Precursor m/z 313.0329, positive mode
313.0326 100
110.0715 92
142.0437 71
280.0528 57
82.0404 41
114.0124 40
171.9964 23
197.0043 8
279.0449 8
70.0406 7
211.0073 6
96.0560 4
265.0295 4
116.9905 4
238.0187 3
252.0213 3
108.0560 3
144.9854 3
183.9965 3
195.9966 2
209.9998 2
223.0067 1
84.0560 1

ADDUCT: [M+H]+
FORMULA: C12H10ClFN4OS
FRAGMENTS: 142.0437 C5H8N3S+; 114.0124 C3H4N3S+; 110.0715 C5H8N3+; 82.0404 C3H4N3+; 70.0406 C2H4N3+
GROUPS: thioether, benzene ring, aryl fluoride, aryl chloride
SMILES: CCn1ncnc1CSc1nc2cc(F)cc(Cl)c2o1
INSTRUMENT: Bruker timsTOF Pro 2
COLLISION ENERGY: stepped 20/40/60 eV
CCS: 167.1
